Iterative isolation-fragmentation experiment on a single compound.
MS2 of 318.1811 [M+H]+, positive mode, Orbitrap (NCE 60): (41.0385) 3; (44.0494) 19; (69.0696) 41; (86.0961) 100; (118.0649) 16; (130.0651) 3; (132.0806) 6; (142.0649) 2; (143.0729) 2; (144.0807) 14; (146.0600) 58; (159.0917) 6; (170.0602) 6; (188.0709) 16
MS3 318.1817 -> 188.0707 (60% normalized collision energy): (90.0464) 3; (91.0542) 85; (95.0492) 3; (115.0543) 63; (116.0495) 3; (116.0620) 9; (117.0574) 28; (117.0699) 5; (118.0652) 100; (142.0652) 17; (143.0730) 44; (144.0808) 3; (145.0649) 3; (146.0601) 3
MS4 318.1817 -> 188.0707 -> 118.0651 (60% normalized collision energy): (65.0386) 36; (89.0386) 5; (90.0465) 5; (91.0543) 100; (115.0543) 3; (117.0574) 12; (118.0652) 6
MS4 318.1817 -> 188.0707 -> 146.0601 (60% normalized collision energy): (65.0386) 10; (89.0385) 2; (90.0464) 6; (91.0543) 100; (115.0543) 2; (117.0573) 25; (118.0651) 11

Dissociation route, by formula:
C17H24N3O3+ -(C6H14N2O)-> C11H10NO2+ -(C3H2O2)-> C8H8N+
C17H24N3O3+ -(C6H14N2O)-> C11H10NO2+ -(C2H2O)-> C9H8NO+
Formula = C17H23N3O3
Name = isoleucyltryptophan
Smiles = NC(C(=O)NC(Cc1c[nH]c2ccccc12)C(=O)O)C(C)CC
